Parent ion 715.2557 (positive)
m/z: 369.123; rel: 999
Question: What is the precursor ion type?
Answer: [2M+Na]+
Question: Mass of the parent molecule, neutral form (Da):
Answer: 346.1329
Question: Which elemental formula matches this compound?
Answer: C18H19FN2O4
Question: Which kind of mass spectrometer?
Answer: Bruker timsTOF Pro 2
Question: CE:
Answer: stepped 20/40/60 eV
Question: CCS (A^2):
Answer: 257.3
